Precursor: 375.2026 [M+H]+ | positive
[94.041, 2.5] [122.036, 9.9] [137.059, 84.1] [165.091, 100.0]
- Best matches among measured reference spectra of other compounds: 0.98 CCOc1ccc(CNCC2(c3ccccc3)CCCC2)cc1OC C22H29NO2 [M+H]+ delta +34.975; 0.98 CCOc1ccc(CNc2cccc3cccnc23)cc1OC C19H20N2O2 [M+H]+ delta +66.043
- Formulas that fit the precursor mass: C19H26N4O4 (-0.2 ppm), C19H32ClFN2S (-1.5 ppm), C13H32Cl2N6O2 (-2.8 ppm), C19H29ClF2N2O (+4.5 ppm); 34 CHNOPSFCl formulas within 5 ppm
- State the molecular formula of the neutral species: C19H26N4O4
- Major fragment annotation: 165.091 C10H13O2+; 137.059 C8H9O2+
- functional_groups: methoxy; urea; benzene ring; piperidine
- Structure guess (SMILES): CCOc1ccc(CNC(=O)N2CCCC(c3nc(C)no3)C2)cc1OC
- Instrument: Orbitrap ID-X
- Energy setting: merged NCE 15/20/60
